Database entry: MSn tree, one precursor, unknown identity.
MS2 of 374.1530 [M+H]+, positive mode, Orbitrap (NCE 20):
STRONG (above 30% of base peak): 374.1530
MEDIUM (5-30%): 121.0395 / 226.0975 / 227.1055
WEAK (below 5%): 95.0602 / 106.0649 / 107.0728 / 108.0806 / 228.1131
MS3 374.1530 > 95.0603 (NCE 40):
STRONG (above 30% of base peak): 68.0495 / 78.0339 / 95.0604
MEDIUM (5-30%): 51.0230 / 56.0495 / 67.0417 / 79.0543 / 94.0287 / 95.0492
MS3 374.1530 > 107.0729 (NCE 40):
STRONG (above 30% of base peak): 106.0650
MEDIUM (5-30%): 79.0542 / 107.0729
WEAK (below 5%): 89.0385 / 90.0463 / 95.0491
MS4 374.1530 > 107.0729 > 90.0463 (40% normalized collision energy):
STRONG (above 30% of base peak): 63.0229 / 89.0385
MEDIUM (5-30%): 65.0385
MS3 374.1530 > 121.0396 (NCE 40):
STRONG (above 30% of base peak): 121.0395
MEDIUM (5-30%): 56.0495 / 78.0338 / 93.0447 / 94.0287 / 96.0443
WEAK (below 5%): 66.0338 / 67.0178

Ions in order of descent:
C19H24N3O3S+ -(C14H17NO3S)-> C5H7N2+
C19H24N3O3S+ -(C12H15N2O3S)-> C7H9N+ -(H3N)-> C7H6+
C19H24N3O3S+ -(C13H19NO2S)-> C6H5N2O+
1. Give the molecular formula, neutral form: C19H23N3O3S
2. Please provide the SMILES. O=C(Nc1cccnc1)Nc1cccc(CS(=O)(=O)C2CCCCC2)c1
